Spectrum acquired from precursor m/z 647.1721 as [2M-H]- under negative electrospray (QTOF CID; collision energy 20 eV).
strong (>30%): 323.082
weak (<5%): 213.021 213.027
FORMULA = C13H16N4O4S
